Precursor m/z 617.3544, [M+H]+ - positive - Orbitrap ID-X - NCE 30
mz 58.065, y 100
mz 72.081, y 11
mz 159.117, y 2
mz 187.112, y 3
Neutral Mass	616.3472
Formula	C32H48N4O8
Diagnostic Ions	58.065 = dimethyliminium
Class	Phenylpropanoids and polyketides / Macrolactams
Np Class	Polyketides > Macrolides
Smiles	COC1C=CC=C(C)C(=O)NC2=CC(=O)C(NCCN(C)C)=C(CC(C)CC(OC)C(O)C(C)C=C(C)C1OC(N)=O)C2=O
Name	alvespimycin
Reported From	Trichosanthes kirilowii, Cullen corylifolium
